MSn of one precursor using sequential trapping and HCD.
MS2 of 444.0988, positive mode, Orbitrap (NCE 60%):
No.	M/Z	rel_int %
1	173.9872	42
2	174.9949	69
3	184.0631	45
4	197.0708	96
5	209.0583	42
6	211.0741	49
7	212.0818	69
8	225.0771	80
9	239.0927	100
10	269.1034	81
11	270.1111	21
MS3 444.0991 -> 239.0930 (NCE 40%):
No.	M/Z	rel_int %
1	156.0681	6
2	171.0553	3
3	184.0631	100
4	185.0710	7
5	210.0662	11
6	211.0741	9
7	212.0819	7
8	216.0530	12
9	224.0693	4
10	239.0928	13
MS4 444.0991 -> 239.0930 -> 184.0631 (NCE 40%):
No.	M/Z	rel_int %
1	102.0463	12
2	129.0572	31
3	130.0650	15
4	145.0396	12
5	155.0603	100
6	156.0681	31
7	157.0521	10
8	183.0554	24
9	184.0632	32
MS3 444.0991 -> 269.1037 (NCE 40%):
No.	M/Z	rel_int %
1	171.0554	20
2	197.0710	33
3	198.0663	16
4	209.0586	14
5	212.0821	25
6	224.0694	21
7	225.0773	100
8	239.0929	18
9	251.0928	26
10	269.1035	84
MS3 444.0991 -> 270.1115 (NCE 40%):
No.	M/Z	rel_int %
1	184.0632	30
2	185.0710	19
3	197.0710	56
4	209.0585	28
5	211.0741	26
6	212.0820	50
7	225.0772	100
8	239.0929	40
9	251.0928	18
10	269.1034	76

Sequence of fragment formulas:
C21H20Cl2N5O2+ -(C8H9Cl2NO)-> C13H11N4O+ -(C2H3N2)-> C11H8N2O+
C21H20Cl2N5O2+ -(C7H7Cl2N)-> C14H13N4O2+
1. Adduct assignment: [M+H]+
2. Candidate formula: C21H19Cl2N5O2
3. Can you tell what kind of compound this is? Benzopyrazoles / Indazoles
4. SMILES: C(=Cc1cnn(CCO)c1)c1n[nH]c2ccc(OC(C)c3c(Cl)cncc3Cl)cc12
